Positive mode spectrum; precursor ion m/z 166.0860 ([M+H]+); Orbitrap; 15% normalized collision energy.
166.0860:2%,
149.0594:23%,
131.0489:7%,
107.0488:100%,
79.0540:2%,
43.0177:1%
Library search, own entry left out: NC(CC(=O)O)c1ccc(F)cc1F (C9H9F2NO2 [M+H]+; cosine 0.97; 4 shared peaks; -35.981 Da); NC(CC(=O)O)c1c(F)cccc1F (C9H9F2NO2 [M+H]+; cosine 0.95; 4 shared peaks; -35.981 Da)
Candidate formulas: C9H11NO2 (-1.5 ppm), C4H12ClN5 (+3.6 ppm)
Give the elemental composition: C9H11NO2
How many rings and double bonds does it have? 5
Present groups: carboxylic acid, primary amine, benzene ring
Please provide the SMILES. C(C(=O)O)C(N)c1ccccc1
